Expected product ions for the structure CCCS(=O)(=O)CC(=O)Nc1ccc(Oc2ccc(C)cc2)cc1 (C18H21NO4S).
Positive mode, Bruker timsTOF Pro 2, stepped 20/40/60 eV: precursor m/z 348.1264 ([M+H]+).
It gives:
# Strong (> 30 %)
197.097, 200.108 [C13H14NO+], 223.100, 348.128 [C18H22NO4S+]
# Medium (5–30 %)
91.055 [C7H7+], 93.058 [C6H7N+], 107.050 [C7H7O+], 108.046 [C6H6NO+], 154.079 [C12H10+], 155.086 [C12H11+], 199.100, 241.111 [C15H15NO2+], 330.117 [C18H20NO3S+]
# Weak (≤ 5 %)
153.070 [C12H9+], 168.058 [C12H8O+], 169.102
CCS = 191.8
